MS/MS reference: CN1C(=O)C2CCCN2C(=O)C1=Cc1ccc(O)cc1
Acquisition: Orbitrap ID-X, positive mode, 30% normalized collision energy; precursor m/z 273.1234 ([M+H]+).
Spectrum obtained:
  mz 273.1238 intensity 166 <C15H17N2O3+>
  mz 245.1285 intensity 999 <C14H17N2O2+>
  mz 204.0510 intensity 32
  mz 191.0702 intensity 31
  mz 176.0707 intensity 87 <C10H10NO2+>
  mz 148.0754 intensity 976 <C9H10NO+>
  mz 139.0864 intensity 253 <C7H11N2O+>
  mz 114.0908 intensity 34 <C6H12NO+>
  mz 111.0910 intensity 33 <C6H11N2+>
  mz 107.0488 intensity 926 <C7H7O+>
  mz 72.0804 intensity 45 <C4H10N+>
  mz 70.0648 intensity 76 <C4H8N+>
